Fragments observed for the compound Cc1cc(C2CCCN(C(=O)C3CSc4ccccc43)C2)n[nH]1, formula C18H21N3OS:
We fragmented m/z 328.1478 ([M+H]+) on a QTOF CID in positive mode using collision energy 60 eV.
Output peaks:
70.065 80
91.055 999
95.061 230
97.077 158
134.019 29
135.027 948
137.023 53
137.108 94
149.108 54
164.119 31
166.135 35
